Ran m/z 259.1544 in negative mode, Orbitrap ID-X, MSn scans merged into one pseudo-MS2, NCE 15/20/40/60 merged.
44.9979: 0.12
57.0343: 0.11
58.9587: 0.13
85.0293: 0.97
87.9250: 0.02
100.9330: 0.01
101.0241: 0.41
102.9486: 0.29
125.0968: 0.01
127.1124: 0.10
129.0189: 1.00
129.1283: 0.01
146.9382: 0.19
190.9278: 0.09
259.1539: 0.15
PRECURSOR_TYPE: [M-H]-
What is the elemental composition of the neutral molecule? C13H24O5
Which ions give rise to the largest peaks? 129.0189 C5H5O4-; 101.0241 C4H5O3-; 85.0293 C4H5O2-; 57.0343 C3H5O-; 44.9979 CHO2-
Top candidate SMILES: CCCCCCCCOC(=O)C(O)CCC(=O)O
